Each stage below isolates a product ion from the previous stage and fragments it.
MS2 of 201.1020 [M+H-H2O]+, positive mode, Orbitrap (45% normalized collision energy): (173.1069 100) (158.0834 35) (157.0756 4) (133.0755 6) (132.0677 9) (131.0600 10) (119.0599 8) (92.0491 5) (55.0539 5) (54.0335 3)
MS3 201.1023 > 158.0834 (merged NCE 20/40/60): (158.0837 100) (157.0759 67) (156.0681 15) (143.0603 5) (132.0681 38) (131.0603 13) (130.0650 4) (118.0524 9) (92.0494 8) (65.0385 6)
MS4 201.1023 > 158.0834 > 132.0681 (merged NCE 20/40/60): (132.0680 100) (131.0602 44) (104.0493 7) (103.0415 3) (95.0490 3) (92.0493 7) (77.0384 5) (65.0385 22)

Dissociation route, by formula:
C12H13N2O+ -(C2H3O)-> C10H10N2+ -(C2H2)-> C8H8N2+
1. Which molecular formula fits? C12H14N2O2
2. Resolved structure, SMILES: CC(C)(Cc1nc2ccccc2[nH]1)C(=O)O
